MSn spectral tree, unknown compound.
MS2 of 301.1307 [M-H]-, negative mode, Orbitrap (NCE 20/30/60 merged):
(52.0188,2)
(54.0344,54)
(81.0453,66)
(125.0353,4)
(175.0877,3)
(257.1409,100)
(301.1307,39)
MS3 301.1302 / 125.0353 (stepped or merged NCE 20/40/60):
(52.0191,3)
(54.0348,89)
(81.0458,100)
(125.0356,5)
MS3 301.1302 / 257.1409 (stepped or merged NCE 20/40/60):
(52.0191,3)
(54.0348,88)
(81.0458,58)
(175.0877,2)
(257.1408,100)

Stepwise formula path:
C15H17N4O3-, minus C10H12N2O gives C5H5N2O2-
C15H17N4O3-, minus CO2 gives C14H17N4O-
Assigned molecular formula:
C15H18N4O3
Write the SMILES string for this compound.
Cc1c(NC(=O)c2c(C(=O)O)cnn2C)cccc1N(C)C
